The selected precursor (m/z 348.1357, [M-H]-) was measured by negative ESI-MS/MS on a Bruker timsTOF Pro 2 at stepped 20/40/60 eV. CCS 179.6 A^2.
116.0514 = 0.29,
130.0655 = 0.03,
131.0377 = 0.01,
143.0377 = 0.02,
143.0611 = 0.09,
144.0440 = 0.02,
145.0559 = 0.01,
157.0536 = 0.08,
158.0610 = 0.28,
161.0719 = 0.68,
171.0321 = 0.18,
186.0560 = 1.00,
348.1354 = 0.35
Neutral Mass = 349.1426
Candidate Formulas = C13H24F4NO3P (0.0 ppm), C20H19N3O3 (+1.0 ppm), C19H24ClNO3 (-4.3 ppm); 65 CHNOPSFCl formulas within 10 ppm
Formula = C20H19N3O3
Fragments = 186.0560 C11H8NO2-, 171.0321 C10H5NO2-, 161.0719 C9H9N2O-, 158.0610 C10H8NO-, 157.0536 C10H7NO-, 143.0611 C9H7N2-, 116.0514 C8H6N-
Smiles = COc1cccc2[nH]cc(CC(=O)N3c4ccccc4CC3C(N)=O)c12
